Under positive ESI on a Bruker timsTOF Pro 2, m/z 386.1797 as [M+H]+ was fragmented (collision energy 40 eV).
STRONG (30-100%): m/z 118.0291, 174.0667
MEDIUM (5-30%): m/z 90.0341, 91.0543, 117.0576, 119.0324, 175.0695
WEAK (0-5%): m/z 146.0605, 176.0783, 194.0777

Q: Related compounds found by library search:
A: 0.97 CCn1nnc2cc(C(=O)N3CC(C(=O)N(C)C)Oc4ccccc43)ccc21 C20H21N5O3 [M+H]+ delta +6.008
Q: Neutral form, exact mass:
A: 385.1714
Q: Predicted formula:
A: C20H21F2N5O
Q: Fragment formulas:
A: 174.0667 C9H8N3O+; 90.0341 C6H4N+
Q: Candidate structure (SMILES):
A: CCn1nnc2cc(C(=O)NCC3CCN(c4ccc(F)c(F)c4)C3)ccc21
